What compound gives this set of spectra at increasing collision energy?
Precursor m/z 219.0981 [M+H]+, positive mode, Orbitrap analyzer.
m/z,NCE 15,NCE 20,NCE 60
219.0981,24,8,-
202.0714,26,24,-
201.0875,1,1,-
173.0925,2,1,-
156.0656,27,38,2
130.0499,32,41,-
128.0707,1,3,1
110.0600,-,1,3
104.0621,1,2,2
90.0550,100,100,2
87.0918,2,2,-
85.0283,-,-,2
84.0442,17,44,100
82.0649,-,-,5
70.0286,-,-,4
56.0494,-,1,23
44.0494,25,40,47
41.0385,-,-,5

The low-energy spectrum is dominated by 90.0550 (C3H8NO2+), the high-energy spectrum by 84.0442 (C4H6NO+).
Top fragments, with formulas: 202.0714 C8H12NO5+; 156.0656 C7H10NO3+; 130.0499 C5H8NO3+; 90.0550 C3H8NO2+; 84.0442 C4H6NO+; 56.0494 C3H6N+; 44.0494 C2H6N+
Assigned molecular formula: C8H14N2O5
What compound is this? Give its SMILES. CC(NC(=O)CCC(N)C(=O)O)C(=O)O
What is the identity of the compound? Gamma-Glutamylalanine
